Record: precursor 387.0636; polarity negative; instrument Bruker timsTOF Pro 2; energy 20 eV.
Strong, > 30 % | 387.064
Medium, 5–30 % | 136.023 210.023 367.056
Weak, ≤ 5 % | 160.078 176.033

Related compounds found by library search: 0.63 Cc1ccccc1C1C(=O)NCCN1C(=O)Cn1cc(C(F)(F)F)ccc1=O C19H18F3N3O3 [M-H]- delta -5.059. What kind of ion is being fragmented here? [M-H]-. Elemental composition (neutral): C16H15F3N2O4S. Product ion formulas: 367.056 C16H13F2N2O4S-, 210.023 C9H8NO3S-, 176.033 C7H5F3NO-. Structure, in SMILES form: O(CC(F)(F)F)c1cccc(C(=O)NCc2ccc(S(C)(=O)=O)cc2)n1. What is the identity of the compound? N-[(4-methanesulfonylphenyl)methyl]-6-(2,2,2-trifluoroethoxy)pyridine-2-carboxamide.
